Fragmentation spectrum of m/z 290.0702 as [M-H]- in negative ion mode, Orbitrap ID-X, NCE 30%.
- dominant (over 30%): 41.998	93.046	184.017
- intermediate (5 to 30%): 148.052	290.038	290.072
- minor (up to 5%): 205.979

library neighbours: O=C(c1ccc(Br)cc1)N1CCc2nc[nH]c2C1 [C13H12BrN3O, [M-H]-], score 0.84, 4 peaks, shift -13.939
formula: C14H14ClN3O2
diagnostic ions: 41.998 = cyanate
groups: amide; methoxy; benzene ring; imidazole; aryl chloride
smiles: COc1cc(Cl)ccc1C(=O)N1CCc2nc[nH]c2C1
name: 5-(4-CHLORO-2-METHOXYBENZOYL)-4,5,6,7-TETRAHYDRO-1H-IMIDAZO[4,5-C]PYRIDINE
